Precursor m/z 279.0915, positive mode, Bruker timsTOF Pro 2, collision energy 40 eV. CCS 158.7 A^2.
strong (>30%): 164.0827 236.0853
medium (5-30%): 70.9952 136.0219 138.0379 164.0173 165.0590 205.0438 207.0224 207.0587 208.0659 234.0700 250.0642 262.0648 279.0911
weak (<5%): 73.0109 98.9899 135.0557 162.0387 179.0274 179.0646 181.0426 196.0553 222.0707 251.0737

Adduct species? [M+H]+
Possible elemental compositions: C12H14N4O2S (+1.7 ppm), C10H19N2O3PS (-4.2 ppm), C17H11FN2O (-4.7 ppm); 35 CHNOPSFCl formulas within 10 ppm
What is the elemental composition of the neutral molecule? C12H14N4O2S
What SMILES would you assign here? Cc1nn(C)c(=O)c(-c2nc(C)c(C(N)=O)s2)c1C
